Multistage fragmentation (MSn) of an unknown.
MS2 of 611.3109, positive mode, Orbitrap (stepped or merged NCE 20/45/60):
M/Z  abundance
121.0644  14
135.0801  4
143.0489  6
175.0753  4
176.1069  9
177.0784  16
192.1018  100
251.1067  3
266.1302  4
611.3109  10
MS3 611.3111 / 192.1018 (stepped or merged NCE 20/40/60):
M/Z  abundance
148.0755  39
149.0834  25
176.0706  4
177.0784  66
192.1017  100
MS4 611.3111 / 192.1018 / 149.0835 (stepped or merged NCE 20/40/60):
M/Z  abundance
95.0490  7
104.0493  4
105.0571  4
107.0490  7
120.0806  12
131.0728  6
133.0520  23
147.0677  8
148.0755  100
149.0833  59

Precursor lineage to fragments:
C37H43N2O6+, minus C26H29NO4 gives C11H14NO2+, minus C2H3O gives C9H11NO+
1. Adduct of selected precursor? [M+H]+
2. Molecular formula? C37H42N2O6
3. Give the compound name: Isoliensinine
4. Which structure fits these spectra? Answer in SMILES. COc1ccc(CC2c3cc(Oc4cc(CC5c6cc(O)c(OC)cc6CCN5C)ccc4O)c(OC)cc3CCN2C)cc1
